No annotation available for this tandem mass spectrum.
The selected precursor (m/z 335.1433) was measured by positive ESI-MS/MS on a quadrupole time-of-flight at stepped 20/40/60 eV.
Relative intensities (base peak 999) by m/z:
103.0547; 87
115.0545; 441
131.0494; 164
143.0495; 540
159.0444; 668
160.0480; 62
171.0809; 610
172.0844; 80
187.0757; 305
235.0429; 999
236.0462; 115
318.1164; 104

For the [M+H]+ case the neutral comes to 335.1433 - 1.0073 = 334.1360 Da.
With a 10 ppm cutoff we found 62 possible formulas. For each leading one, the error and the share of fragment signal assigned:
C9H24ClFN6O2S +1.9 ppm, 77%
C15H16F2N6O +2.0 ppm, 71%
C8H24FN6O3PS +2.4 ppm, 94%
C17H22N2O3S +2.7 ppm, 96%
Parsimony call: C17H22N2O3S (+2.7 ppm, RDBE 8) beats C8H24FN6O3PS, which covers the fragments equally but needs more heteroatom kinds.
Can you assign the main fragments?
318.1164 C17H20NO3S+, loss of ammonia (H3N)
235.0429 C12H11O3S+, loss of C5H12N2
171.0809 C12H11O+, loss of C5H12N2O2S
143.0495 C10H7O+, loss of C7H16N2O2S
115.0545 C9H7+, loss of C8H16N2O3S
The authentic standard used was N-(2-amino-2-cyclopropylethyl)-4-ethoxynaphthalene-1-sulfonamide, C17H22N2O3S, SMILES CCOc1ccc(S(=O)(=O)NCC(N)C2CC2)c2ccccc12.
